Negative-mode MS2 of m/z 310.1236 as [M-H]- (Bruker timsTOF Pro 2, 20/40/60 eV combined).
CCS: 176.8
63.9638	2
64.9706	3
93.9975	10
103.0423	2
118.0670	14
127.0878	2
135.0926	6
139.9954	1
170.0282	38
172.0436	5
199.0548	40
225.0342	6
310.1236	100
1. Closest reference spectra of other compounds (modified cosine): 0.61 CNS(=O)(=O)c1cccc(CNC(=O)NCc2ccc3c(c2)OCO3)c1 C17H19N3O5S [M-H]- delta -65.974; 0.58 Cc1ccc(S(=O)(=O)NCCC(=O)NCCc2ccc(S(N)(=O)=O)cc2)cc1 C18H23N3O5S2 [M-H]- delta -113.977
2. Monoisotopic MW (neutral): 311.1304
3. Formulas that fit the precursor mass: C14H21N3O3S (+1.7 ppm), C12H23FNO5P (+3.5 ppm), C12H26NO4PS (-3.7 ppm), C17H17F4N (+3.7 ppm); 35 CHNOPSFCl formulas within 10 ppm
4. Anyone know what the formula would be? C14H21N3O3S
5. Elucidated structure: CNS(=O)(=O)c1ccc(CNC(=O)NCC2CCC2)cc1
